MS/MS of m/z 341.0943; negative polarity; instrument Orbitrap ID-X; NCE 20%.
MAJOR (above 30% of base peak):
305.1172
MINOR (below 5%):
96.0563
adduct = [M]-
neutral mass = 341.0931
formula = C18H16ClN3O2
fragments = 305.1172 C18H15N3O2-
